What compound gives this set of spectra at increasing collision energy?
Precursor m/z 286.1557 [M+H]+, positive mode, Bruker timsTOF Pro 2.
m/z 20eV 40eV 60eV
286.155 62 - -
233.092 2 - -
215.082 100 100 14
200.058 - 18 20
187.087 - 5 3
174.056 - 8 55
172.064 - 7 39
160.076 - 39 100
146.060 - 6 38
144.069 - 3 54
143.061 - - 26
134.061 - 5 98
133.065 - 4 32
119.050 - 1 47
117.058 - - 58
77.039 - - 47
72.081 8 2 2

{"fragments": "215.082 C12H11N2O2+; 200.058 C11H8N2O2+; 172.064 C10H8N2O+; 144.069 C9H8N2+; 143.061 C9H7N2+; 77.039 C6H5+", "formula": "C16H19N3O2", "smiles": "c1(OC)cccc(-c2nc(C(=O)N3CC(C)C3)c(C)[nH]2)c1"}
